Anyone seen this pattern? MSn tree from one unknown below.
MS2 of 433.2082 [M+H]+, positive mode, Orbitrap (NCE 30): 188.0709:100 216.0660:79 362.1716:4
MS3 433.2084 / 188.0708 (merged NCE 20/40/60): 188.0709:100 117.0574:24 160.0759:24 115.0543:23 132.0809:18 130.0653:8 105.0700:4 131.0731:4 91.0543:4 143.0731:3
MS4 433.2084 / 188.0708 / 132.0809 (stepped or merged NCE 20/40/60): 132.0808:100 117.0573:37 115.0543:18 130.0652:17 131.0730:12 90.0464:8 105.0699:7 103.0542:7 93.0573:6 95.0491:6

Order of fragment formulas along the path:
C21H29N4O6+, minus C10H19N3O4 gives C11H10NO2+, minus C2O2 gives C9H10N+
1. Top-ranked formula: C21H28N4O6
2. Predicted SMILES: Cc1c(CC(=O)NCCCCC(NC(=O)C(C)N)C(=O)O)c(=O)oc2cc(N)ccc12
3. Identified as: D-Ala-Lys-AMCA
